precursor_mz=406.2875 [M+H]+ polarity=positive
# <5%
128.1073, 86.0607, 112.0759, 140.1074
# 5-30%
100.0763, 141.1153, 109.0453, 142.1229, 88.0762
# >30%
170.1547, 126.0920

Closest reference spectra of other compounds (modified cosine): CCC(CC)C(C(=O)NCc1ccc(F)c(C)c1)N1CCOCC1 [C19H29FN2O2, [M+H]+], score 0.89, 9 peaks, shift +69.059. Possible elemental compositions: C23H36FN3O2 (+2.6 ppm), C18H36F5N3O (+5.8 ppm), C16H33F2N9O (+6.4 ppm); 25 CHNOPSFCl formulas within 10 ppm. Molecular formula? C23H36FN3O2. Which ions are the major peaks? 170.1547 C10H20NO+, 126.0920 C7H12NO+, 100.0763 C5H10NO+. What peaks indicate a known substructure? 109.0453 = fluorobenzyl; 100.0763 = methylene-morpholinium. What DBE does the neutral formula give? 7. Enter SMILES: C(C)C(CC)C(C(=O)NC1CCN(Cc2ccc(F)cc2)CC1)N1CCOCC1. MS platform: Bruker timsTOF Pro 2. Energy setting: 60 eV. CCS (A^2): 199.3.
